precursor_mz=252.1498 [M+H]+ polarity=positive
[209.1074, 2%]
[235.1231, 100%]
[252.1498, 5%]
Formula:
C16H17N3
Elucidated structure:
Cc1cccc2nc(C(C)N)n(-c3ccccc3)c12
Record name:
(R)-1-(7-METHYL-1-PHENYL-1H-BENZO[D]IMIDAZOL-2-YL)ETHANAMINE
Instrument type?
Orbitrap ID-X
Which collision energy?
20% (normalized)
